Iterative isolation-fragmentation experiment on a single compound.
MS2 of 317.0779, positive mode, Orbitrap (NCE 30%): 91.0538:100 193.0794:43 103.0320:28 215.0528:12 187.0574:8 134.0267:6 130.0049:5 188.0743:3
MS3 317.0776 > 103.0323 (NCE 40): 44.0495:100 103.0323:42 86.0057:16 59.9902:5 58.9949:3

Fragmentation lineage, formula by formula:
C16H17N2OS2+ -(C13H10OS)-> C3H7N2S+
{"adduct": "[M+H]+", "formula": "C16H16N2OS2", "smiles": "O=C(Cc1cccs1)N1CCN=C1SCc1ccccc1"}
